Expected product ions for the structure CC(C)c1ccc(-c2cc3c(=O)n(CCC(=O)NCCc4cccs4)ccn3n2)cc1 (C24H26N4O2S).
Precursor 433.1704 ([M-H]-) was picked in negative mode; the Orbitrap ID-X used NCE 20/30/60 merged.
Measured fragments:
- Small, up to 5%: 252.1448 97.0404 252.0833
- Medium, 5 to 30%: 237.0905 236.0830
- Large, over 30%: 252.1143
